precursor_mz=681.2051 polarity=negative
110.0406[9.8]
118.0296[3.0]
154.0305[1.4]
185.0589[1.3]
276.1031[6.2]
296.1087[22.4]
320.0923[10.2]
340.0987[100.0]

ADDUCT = [2M-H]-
NEUTRAL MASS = 341.1063
FORMULA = C19H16FNO4
FRAGMENTS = 340.0987 C19H15FNO4-, 320.0923 C19H14NO4-, 296.1087 C18H15FNO2-
SMILES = O=C(O)c1ccc(F)c(NC(=O)C2CC23CCOc2ccccc23)c1
INSTRUMENT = Bruker timsTOF Pro 2
COLLISION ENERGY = stepped 20/40/60 eV
CCS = 243.2
